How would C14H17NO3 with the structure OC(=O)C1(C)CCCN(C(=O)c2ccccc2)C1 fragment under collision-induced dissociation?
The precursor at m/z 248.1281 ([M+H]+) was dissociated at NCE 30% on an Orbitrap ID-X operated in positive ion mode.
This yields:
peaks = [(230.1174, 21, "C14H16NO2+"), (202.1224, 259, "C13H16NO+"), (119.0488, 21, "C8H7O+"), (105.0331, 1000, "C7H5O+"), (98.0960, 60, "C6H12N+")]
